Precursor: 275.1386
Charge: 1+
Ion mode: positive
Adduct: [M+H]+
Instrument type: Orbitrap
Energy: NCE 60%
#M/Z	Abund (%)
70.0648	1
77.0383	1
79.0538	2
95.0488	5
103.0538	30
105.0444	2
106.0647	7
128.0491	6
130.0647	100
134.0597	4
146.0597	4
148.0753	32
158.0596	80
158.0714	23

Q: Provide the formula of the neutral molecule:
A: C15H18N2O3
Q: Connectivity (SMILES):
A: CC(C)C(NC(=O)c1ccc2ccn(C)c2c1)C(=O)O
